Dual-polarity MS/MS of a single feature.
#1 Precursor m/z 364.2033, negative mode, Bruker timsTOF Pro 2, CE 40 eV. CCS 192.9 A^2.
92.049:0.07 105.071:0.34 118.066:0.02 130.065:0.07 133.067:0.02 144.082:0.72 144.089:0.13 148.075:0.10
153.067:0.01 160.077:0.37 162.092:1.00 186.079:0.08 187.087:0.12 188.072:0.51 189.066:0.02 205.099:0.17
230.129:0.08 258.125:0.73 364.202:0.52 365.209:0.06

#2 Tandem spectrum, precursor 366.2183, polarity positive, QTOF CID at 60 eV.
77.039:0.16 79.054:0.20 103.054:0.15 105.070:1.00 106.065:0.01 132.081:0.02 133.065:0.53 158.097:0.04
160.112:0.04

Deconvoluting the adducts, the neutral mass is 365.2106 from 364.2033 as [M-H]-, 365.2110 from 366.2183 as [M+H]+.
formula	C22H27N3O2
fragments	from the [M-H]- precursor, 258.125 C14H16N3O2-, 188.072 C11H10NO2-, 162.092 C10H12NO-, 160.077 C10H10NO-, 144.082 C10H10N-
smiles	Cc1cc(C)cc(C(=O)NCC(=O)NCC2CCN(c3ccccc3)C2)c1
